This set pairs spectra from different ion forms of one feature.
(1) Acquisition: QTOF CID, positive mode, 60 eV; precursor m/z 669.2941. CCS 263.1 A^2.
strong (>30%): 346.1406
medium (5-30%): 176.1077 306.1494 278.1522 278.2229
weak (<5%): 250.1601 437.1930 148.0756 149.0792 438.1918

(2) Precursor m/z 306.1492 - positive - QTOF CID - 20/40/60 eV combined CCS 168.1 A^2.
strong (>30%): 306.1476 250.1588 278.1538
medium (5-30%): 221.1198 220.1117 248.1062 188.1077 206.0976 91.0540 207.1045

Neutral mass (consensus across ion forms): 323.1524 from 669.2941 as [2M+Na]+; 323.1525 from 306.1492 as [M+H-H2O]+
{"formula": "C20H21NO3", "fragments": "from the [M+H-H2O]+ precursor, 278.1538 C19H20NO+, 250.1588 C18H20N+, 248.1062 C17H14NO+, 221.1198 C16H15N+, 220.1117 C16H14N+", "smiles": "CCN(C(=O)C1Cc2ccccc2C(=O)O1)c1cc(C)ccc1C"}
